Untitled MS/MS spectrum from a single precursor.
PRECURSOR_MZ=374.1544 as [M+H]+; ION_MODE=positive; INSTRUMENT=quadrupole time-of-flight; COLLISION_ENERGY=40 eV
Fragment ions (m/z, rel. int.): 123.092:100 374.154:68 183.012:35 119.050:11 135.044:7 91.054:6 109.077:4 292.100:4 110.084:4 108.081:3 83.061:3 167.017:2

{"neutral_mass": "373.1460", "formula": "C19H23N3O3S", "rdbe": "10", "groups": "sulfonamide, benzene ring, piperidine, pyrrolidine, pyrazole", "smiles": "Cn1nccc1C1CC2CCC(C1)N2S(=O)(=O)c1cccc2c1OCC2"}
